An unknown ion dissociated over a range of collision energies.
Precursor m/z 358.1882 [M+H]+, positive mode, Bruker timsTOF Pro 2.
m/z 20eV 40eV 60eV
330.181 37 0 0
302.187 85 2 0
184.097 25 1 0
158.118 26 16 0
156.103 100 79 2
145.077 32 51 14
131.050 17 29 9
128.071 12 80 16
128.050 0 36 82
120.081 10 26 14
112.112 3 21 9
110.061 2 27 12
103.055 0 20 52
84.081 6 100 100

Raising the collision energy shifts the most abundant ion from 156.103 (C8H14NO2+) to 84.081 (C5H10N+).
1. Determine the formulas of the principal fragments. 184.097 C9H14NO3+, 158.118 C8H16NO2+, 156.103 C8H14NO2+, 131.050 C9H7O+, 128.071 C6H10NO2+, 128.050 C9H6N+, 120.081 C8H10N+, 112.112 C7H14N+
2. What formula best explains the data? C18H23N5O3
3. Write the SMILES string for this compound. CCOC(=O)C1CCCN(C(=O)C(Cc2ccccc2)n2cnnn2)C1
4. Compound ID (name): ethyl 1-[3-phenyl-2-(1H-1,2,3,4-tetrazol-1-yl)propanoyl]piperidine-3-carboxylate
